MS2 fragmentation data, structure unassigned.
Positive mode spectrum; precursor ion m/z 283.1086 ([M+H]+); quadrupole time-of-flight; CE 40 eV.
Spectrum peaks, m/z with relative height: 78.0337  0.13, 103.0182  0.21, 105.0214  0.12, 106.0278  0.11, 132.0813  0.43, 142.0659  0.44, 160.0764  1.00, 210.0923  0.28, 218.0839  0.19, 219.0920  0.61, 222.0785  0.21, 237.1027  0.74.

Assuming [M+H]+, subtracting the adduct gives 283.1086 - 1.0073 = 282.1013 Da for the neutral.
We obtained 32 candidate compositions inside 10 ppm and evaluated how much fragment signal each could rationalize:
C13H15FN2O4 -0.9 ppm, 98%
C16H14N2O3 +3.1 ppm, 98%
C11H12F2N6O -9.7 ppm, 100%
Equal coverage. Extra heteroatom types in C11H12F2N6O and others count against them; C16H14N2O3 stands (+3.1 ppm, RDBE 11).
My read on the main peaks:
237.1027 C15H13N2O+, loss of formic acid (or H2O + CO) (CH2O2)
219.0920 C15H11N2+, loss of CH4O3
160.0764 C10H10NO+, loss of C6H5NO2
142.0659 C10H8N+, loss of C6H7NO3
132.0813 C9H10N+, loss of C7H5NO3
Explained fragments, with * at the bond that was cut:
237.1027 *c1ccc(C(=O)N2CCc3cccc(C)c32)cn1
160.0764 *C(=O)N1CCc2cccc(C)c21
132.0813 *N1CCc2cccc(C)c21
With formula C16H14N2O3, the structure that explains the spectrum is C1CN(C(=O)c2ccc(C(=O)O)nc2)c2c(C)cccc21.
